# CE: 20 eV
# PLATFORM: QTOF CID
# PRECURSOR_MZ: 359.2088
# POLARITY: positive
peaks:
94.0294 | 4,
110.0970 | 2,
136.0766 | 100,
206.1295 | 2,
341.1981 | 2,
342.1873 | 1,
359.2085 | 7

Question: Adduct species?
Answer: [M+H]+
Question: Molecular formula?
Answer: C19H26N4O3
Question: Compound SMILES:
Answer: CC(C)n1cccc1C(=O)NCC1CC(c2nc(C3CC3)no2)CC1O
